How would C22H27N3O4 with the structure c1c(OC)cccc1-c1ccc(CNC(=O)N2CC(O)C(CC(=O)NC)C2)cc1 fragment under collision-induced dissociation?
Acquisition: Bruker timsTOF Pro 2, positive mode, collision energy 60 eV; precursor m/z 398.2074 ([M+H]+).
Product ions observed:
strong (>30%): 197.096 [C14H13O+]; 154.078 [C12H10+]. medium (5-30%): 182.073; 153.070 [C12H9+]; 165.070 [C13H9+]; 110.061 [C6H8NO+]. weak (<5%): 82.066 [C5H8N+]; 167.086 [C13H11+]; 181.065 [C13H9O+]; 98.061 [C5H8NO+]; 68.051 [C4H6N+]; 152.063 [C12H8+].
